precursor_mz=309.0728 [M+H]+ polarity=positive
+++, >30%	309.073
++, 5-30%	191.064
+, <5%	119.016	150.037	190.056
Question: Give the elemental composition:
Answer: C14H16N2O2S2
Question: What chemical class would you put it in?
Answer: Organic nitrogen compounds > Organonitrogen compounds > Amines
Question: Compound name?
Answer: 3-[methyl(4-phenyl(1,3-thiazol-2-yl))amino]thiolane-1,1-dione
Question: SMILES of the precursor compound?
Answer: c1sc(N(C)C2CCS(=O)(=O)C2)nc1-c1ccccc1
Question: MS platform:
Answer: Orbitrap ID-X
Question: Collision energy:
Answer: NCE 20
